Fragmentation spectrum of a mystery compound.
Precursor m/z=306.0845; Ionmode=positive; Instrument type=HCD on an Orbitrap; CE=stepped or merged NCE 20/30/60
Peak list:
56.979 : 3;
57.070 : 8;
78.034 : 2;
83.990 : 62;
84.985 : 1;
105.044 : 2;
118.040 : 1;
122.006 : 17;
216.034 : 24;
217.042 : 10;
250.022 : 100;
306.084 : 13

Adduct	[M+H]+
Formula	C13H15N5S2
Groups	thioether, pyridine
Smiles	c1ccncc1-c1nn2c(CSC(C)(C)C)nnc2s1
